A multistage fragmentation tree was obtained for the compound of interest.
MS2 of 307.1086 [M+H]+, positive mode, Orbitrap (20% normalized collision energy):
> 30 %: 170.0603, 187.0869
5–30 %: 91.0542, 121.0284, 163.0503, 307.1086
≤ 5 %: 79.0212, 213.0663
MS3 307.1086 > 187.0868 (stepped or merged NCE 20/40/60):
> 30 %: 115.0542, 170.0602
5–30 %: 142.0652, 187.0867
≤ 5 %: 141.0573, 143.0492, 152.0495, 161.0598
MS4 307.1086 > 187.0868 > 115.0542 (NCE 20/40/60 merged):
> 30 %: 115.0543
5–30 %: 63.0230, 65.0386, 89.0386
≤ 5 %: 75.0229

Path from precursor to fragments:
C18H15N2O3+ -(C7H4O2)-> C11H11N2O+ -(C2H4N2O)-> C9H7+
Question: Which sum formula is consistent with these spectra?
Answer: C18H14N2O3
Question: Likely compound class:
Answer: Naphthalenes / Naphthols and derivatives
Question: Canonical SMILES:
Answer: O=C(NN=Cc1c(O)ccc2ccccc12)c1ccccc1O
Question: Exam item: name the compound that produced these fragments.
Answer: HNASH
